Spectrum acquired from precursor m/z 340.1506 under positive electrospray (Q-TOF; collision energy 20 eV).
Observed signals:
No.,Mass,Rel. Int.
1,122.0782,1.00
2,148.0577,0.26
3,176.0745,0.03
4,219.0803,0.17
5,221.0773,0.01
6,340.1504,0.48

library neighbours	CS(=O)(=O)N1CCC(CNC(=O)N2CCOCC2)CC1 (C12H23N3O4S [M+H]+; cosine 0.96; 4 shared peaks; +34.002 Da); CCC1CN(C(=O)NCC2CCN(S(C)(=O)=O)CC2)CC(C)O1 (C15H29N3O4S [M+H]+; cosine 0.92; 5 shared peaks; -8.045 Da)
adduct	[M+H]+
neutral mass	339.1428
formula	C13H23F2N3O3S
smiles	CS(=O)(=O)N1CCC(CNC(=O)N2CCCC2C(F)F)CC1
name	(2S)-2-(difluoromethyl)-N-[(1-methanesulfonylpiperidin-4-yl)methyl]pyrrolidine-1-carboxamide
